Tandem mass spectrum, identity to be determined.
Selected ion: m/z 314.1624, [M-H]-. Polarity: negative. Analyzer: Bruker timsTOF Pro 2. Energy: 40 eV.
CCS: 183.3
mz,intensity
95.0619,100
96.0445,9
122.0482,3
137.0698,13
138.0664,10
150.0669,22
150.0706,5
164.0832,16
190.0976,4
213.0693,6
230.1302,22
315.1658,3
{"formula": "C16H21N5O2", "smiles": "C12CCCC1(c1nc(C)no1)CN(C(=O)c1n[nH]c(C)c1C)C2"}
